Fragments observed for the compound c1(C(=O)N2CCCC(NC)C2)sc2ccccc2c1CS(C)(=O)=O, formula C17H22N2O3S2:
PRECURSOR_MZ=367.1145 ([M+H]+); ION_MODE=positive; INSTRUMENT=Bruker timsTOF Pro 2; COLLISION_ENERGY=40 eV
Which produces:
# Ion m/z, RelativeIntensity, Ion
84.082, 13, C5H10N+
98.097, 3, C6H12N+
111.056, 2, C5H7N2O+
111.092, 7, C6H11N2+
135.027, 2, C8H7S+
139.087, 6, C7H11N2O+
147.027, 6, C9H7S+
161.006, 2, C9H5OS+
174.015, 3, C10H6OS+
175.022, 93, C10H7OS+
191.017, 100, 
202.033, 9, C11H8NOS+
204.049, 4, C11H10NOS+
228.085, 2, C14H14NS+
253.000, 12, C11H9O3S2+
256.080, 15, C15H14NOS+
258.093, 2, C15H16NOS+
287.122, 17, C16H19N2OS+
CCS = 177.4
